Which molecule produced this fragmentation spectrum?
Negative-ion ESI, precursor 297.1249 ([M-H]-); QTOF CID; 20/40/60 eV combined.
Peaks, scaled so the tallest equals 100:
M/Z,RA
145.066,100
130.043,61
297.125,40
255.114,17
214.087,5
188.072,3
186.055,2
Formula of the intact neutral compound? C17H18N2O3
What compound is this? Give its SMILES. CCc1ccc2occ(C(=O)NCc3oc(C)nc3C)c2c1
